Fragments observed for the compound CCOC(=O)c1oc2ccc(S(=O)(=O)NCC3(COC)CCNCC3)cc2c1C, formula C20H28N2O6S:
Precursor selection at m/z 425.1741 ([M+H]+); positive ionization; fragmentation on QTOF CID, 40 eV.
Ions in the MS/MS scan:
strong (>30%): 142.124 [C8H16NO+] 365.118 [C17H21N2O5S+] 393.148 [C19H25N2O5S+]
medium (5-30%): 110.097 [C7H12N+] 203.071 [C12H11O3+] 231.077 267.033 [C12H11O5S+] 425.175 [C20H29N2O6S+]
weak (<5%): 82.066 [C5H8N+] 96.082 [C6H10N+] 98.097 [C6H12N+] 108.082 [C7H10N+] 109.089 [C7H11N+] 239.001 [C10H7O5S+]
